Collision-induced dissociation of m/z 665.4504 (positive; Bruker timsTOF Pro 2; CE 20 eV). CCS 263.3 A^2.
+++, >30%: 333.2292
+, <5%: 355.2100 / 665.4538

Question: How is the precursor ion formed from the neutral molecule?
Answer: [2M+H]+
Question: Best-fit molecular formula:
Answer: C18H28N4O2
Question: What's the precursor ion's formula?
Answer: C36H57N8O4+
